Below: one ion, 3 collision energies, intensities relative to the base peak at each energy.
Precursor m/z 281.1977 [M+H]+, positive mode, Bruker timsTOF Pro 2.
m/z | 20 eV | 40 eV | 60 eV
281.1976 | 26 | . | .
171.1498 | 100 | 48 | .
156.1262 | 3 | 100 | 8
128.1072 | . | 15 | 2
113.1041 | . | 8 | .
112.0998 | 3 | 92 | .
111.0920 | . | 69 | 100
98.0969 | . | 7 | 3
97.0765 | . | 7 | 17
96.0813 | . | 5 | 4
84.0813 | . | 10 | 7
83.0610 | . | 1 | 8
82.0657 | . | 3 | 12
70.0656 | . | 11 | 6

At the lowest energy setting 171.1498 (C9H19N2O+) is the base peak; at the highest, 111.0920 (C6H11N2+) is.
FRAGMENTS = 171.1498 C9H19N2O+, 156.1262 C8H16N2O+, 128.1072 C7H14NO+, 112.0998 C6H12N2+, 111.0920 C6H11N2+, 97.0765 C5H9N2+, 84.0813 C5H10N+, 82.0657 C5H8N+
FORMULA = C14H24N4O2
NAME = 4-[(5-cyclopropyl-1,3,4-oxadiazol-2-yl)methyl]-1-(2-methoxyethyl)-2-methylpiperazine
SMILES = C1C(C)N(CCOC)CCN1Cc1nnc(C2CC2)o1
